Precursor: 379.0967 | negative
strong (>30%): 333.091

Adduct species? [M+HCOO]-
How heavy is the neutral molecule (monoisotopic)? 334.0987
Candidate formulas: C16H18N2O4S (-0.7 ppm), C19H14F4O (+1.3 ppm), C11H21F2O7P (-2.4 ppm); 46 CHNOPSFCl formulas within 5 ppm
What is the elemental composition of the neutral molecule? C16H18N2O4S
PRECURSOR_FORMULA: C17H19N2O6S-
Major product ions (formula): 333.091 C16H17N2O4S-
SMILES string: COc1cc(C(=O)NN=Cc2ccsc2C)cc(OC)c1OC
Which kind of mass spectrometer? Orbitrap ID-X
Collision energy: 15% (normalized)
